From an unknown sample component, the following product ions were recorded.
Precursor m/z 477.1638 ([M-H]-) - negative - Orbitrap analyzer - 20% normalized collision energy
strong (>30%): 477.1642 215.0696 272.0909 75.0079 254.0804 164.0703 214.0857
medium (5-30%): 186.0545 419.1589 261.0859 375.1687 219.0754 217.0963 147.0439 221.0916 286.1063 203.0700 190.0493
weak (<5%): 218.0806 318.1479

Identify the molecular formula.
C26H26N2O7
What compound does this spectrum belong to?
EiM07-17378
Deduced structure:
O=C(COc1ccc2c3c(c(=O)oc2c1)CCCC3)NCC(=O)NC(Cc1ccccc1)C(=O)O
